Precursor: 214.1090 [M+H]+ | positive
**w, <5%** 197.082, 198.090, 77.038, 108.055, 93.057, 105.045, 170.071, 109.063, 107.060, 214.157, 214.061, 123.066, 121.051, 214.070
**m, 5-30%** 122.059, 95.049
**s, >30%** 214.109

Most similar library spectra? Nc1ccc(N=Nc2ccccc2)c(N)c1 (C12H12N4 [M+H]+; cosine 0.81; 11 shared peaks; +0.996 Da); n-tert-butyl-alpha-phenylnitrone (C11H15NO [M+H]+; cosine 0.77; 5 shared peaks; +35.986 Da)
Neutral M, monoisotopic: 213.1014
What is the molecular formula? C11H11N5
Determine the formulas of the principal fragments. 197.082 C11H9N4+, 122.059 C5H6N4+
Peaks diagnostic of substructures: 77.038 = phenyl
Any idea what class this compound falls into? Organoheterocyclic compounds > Pyridines and derivatives > Aminopyridines and derivatives
Which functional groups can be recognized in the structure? benzene ring; pyridine
Structural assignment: c1(N)ccc(N=Nc2ccccc2)c(N)n1
Which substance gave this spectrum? phenazopyridine
Instrument: Orbitrap ID-X
Which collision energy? 20% (normalized)
